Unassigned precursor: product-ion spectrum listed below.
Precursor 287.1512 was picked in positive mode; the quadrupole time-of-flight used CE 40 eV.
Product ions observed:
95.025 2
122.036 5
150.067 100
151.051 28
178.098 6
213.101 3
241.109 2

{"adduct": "[M+H]+", "neutral_mass": "286.1430", "precursor_ion": "C15H19N4O2+", "fragments": "178.098 C9H12N3O+, 151.051 C7H7N2O2+, 150.067 C7H8N3O+, 122.036 C5H4N3O+", "formula": "C15H18N4O2", "rdbe": "9", "smiles": "CCN(C(=O)c1cc2n(n1)CCCO2)c1cccnc1C"}
